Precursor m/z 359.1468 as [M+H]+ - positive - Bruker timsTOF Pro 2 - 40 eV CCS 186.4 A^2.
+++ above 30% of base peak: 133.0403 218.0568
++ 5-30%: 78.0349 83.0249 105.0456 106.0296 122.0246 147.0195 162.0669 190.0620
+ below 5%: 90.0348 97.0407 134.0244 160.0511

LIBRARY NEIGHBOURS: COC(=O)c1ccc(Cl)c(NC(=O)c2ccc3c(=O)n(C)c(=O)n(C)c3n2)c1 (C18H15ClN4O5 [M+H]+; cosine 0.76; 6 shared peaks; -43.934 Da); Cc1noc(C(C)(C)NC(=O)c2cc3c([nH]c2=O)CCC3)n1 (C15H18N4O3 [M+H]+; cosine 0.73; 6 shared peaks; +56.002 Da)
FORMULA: C16H18N6O4
SMILES: Cc1noc(COc2ccc(C(=O)N(C)C(C)c3nc(C)no3)cn2)n1
